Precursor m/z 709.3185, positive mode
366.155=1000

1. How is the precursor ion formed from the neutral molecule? [2M+Na]+
2. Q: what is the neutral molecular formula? C17H21N5O3
3. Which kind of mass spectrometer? Bruker timsTOF Pro 2
4. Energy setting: 20/40/60 eV combined
5. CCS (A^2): 266.3
